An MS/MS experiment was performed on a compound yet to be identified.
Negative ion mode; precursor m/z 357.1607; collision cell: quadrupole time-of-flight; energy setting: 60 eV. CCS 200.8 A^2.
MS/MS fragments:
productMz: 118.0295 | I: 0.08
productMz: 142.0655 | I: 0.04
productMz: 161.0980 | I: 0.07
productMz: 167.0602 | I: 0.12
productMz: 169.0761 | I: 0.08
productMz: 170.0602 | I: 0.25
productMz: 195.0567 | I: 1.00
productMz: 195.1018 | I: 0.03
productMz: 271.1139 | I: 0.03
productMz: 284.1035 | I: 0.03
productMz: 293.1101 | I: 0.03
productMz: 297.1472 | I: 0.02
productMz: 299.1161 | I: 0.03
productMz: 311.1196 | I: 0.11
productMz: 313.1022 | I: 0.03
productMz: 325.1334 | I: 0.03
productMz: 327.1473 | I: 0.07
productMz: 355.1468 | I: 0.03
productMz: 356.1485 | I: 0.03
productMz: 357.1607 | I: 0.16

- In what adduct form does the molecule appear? [M-H]-
- Molecular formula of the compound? C23H22N2O2
- Structure, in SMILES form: O=C(Nc1cccc(-c2ccncc2)c1)c1cccc(C2CCCOC2)c1
